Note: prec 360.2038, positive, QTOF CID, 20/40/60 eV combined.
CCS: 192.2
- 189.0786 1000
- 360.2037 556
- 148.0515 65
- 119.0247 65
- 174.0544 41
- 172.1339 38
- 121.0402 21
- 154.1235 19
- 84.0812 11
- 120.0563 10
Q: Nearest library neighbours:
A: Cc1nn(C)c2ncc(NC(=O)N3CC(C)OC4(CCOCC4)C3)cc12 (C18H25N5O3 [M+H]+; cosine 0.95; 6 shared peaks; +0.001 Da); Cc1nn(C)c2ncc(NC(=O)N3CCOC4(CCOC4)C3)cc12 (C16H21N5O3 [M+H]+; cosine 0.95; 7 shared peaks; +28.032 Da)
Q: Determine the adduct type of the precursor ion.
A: [M+H]+
Q: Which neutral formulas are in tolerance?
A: C11H31ClN7O2P (0.0 ppm), C18H25N5O3 (+2.2 ppm), C11H30FN7OS2 (+7.8 ppm), C11H30N5O6P (+8.8 ppm); 39 CHNOPSFCl formulas within 10 ppm
Q: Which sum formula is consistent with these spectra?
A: C18H25N5O3
Q: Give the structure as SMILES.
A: Cc1nn(C)c2ncc(NC(=O)N3CC(C)(C)OC4(CCOC4)C3)cc12
